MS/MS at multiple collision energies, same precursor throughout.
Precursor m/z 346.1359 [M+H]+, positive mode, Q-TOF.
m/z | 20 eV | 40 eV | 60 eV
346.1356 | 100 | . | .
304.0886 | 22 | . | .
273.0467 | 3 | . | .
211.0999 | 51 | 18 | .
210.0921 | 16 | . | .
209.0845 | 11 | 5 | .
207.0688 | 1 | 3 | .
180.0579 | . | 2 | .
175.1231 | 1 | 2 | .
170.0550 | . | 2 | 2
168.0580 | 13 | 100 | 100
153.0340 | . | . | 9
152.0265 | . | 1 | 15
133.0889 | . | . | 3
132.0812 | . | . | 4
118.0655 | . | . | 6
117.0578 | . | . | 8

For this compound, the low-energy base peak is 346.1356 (C15H25ClN3O2S+) and the high-energy base peak is 168.0580 (C9H11ClN+).
Fragments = 304.0886 C12H19ClN3O2S+, 211.0999 C11H16ClN2+, 209.0845 C11H14ClN2+, 168.0580 C9H11ClN+, 152.0265 C8H7ClN+
Formula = C15H24ClN3O2S
Smiles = Cc1cccc(Cl)c1N1CCN(S(=O)(=O)N(C)C(C)C)CC1
Name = 4-(2-chloro-6-methylphenyl)-N-methyl-N-(propan-2-yl)piperazine-1-sulfonamide
